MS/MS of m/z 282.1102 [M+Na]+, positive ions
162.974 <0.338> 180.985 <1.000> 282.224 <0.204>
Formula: C15H17NO3
Precursor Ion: C15H17NNaO3+
Instrument: Orbitrap ID-X
Collision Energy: NCE 20
